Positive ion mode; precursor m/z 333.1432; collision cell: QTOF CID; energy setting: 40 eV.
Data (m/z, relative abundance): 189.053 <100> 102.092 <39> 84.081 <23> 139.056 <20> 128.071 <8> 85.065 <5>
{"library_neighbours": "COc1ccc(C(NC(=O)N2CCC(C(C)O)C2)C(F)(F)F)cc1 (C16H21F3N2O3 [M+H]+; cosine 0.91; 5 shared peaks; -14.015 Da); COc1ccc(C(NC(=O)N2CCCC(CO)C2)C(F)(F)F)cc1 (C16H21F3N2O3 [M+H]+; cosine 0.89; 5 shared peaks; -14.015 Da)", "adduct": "[M+H]+", "formula": "C15H19F3N2O3", "fragments": "189.053 C9H8F3O+; 102.092 C5H12NO+; 84.081 C5H10N+", "smiles": "COc1ccc(C(NC(=O)N2CCCC2CO)C(F)(F)F)cc1", "name": "2-(hydroxymethyl)-N-[2,2,2-trifluoro-1-(4-methoxyphenyl)ethyl]pyrrolidine-1-carboxamide"}
